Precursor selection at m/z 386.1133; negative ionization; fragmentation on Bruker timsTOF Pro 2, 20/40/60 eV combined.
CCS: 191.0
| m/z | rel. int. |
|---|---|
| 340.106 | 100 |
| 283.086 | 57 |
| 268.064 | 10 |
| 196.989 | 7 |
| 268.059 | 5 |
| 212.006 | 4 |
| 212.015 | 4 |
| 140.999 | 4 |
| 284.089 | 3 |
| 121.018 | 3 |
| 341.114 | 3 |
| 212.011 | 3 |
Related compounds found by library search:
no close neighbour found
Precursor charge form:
[M+HCOO]-
What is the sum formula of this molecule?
C15H20ClN3O4
Substructures:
amide; methoxy; primary amine; benzene ring; pyrrolidine; aryl chloride
Canonical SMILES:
COc1cc(C(=O)N2CCCC2CN)cc(Cl)c1OCC(N)=O
